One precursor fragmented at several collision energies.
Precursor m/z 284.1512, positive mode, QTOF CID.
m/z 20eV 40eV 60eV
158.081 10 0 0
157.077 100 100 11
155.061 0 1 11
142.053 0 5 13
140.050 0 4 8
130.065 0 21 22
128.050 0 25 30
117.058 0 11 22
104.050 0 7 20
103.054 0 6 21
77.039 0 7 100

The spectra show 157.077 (C10H9N2+) as the strongest signal at low energy, with 77.039 (C6H5+) taking its place at high energy.
ADDUCT	[M+H]+
FRAGMENTS	157.077 C10H9N2+; 155.061 C10H7N2+; 142.053 C9H6N2+; 128.050 C9H6N+; 77.039 C6H5+
FORMULA	C15H17N5O
SMILES	CCCc1nnc(NCc2cnn(-c3ccccc3)c2)o1
